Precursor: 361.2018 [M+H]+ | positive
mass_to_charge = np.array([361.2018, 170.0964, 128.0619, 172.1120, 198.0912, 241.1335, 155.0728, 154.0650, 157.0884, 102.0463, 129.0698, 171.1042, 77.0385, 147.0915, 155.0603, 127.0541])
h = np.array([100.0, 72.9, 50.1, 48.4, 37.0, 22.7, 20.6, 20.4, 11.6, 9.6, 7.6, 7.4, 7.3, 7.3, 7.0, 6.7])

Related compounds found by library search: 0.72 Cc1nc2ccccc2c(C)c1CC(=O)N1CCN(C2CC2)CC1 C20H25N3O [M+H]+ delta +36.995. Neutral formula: C22H24N4O. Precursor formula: C22H25N4O+. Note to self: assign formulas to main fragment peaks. 198.0912 C13H12NO+, 172.1120 C12H14N+, 170.0964 C12H12N+. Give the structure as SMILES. Cc1cc(C)c2nc(C)cc(C(=O)N3CCN(c4ccccn4)CC3)c2c1. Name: 2,6,8-TRIMETHYL-4-[4-(PYRIDIN-2-YL)PIPERAZINE-1-CARBONYL]QUINOLINE. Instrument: Orbitrap ID-X, MSn scans merged into one pseudo-MS2. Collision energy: merged NCE 20/40/45/60.
